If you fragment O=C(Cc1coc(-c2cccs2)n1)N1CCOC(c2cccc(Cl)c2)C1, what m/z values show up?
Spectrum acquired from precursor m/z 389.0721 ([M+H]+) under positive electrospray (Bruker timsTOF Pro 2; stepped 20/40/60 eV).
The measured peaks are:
{"peakList": {"109.011": 94, "110.990": 41, "130.065": [9, "C9H8N+"], "136.022": [25, "C7H6NS+"], "145.089": [7, "C10H11N+"], "164.017": [28, "C8H6NOS+"], "180.057": [14, "C10H11ClN+"], "192.012": [17, "C9H6NO2S+"], "198.068": [42, "C10H13ClNO+"], "224.047": [8, "C11H11ClNO2+"], "235.054": 22, "236.049": 7, "371.062": [18, "C19H16ClN2O2S+"], "389.073": [100, "C19H18ClN2O3S+"]}}
CCS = 192.1
